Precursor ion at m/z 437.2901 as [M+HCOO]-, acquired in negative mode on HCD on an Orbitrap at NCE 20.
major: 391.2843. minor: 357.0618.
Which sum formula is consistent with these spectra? C24H40O4
SMILES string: CC(CCC(=O)O)C1CCC2C3CCC4CC(O)CCC4(C)C3CC(O)C12C
Can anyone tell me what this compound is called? Deoxycholic acid
Organisms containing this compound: Homo sapiens
